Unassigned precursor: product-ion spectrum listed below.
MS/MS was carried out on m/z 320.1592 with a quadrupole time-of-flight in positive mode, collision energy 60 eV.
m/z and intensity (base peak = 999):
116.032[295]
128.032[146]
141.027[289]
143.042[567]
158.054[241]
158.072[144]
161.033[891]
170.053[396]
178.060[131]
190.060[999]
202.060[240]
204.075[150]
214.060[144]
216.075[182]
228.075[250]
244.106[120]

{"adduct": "[M+H]+", "formula": "C14H20F3N3O2", "name": "6-(methoxymethyl)-2,2-dimethyl-4-[4-methyl-6-(trifluoromethyl)pyrimidin-2-yl]morpholine", "smiles": "COCC1CN(c2nc(C)cc(C(F)(F)F)n2)CC(C)(C)O1"}
